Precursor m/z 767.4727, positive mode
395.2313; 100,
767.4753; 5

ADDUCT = [2M+Na]+
FORMULA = C22H32N2O3
PRECURSOR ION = C44H64N4NaO6+
FRAGMENTS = 395.2313 C22H32N2NaO3+
INSTRUMENT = Bruker timsTOF Pro 2
COLLISION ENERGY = 20 eV
CCS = 276.4
